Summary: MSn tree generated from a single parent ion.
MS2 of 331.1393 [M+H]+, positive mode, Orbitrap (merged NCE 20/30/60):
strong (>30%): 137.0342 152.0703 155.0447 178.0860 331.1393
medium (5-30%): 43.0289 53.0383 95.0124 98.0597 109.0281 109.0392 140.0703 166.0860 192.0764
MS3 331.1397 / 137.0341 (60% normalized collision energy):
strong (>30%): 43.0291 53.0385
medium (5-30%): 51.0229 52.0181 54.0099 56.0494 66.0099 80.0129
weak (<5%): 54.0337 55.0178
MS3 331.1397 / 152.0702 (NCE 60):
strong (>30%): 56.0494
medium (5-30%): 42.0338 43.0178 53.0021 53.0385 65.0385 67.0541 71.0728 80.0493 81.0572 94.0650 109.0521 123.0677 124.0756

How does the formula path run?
C16H19N4O4+, minus C10H14N2O2 gives C6H5N2O2+
C16H19N4O4+, minus C8H9N3O2 gives C8H10NO2+
Q: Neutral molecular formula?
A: C16H18N4O4
Q: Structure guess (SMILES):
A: Cc1cc(OC2CN(C(=O)c3ccc(=O)n(C)n3)C2)cc(=O)n1C
